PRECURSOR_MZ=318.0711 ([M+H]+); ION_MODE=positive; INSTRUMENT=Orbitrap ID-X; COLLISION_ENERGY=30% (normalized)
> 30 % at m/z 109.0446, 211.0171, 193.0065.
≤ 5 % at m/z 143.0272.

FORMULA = C15H12FN3O2S
SMILES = Cc1cn2c(=O)c(C(=O)NCc3ccc(F)cc3)cnc2s1
